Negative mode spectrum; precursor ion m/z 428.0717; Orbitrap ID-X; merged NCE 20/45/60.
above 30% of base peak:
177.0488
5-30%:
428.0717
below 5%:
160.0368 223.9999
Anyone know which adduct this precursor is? [M-H]-. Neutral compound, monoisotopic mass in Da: 429.0793. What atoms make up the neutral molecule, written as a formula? C18H18F3N3O2S2. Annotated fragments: 223.9999 C7H5F3NO2S-, 177.0488 C9H9N2S-. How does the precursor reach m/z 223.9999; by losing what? C11H12N2S. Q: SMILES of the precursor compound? Cc1nn(CCNS(=O)(=O)c2cccc(C(F)(F)F)c2)c(C)c1-c1ccsc1.
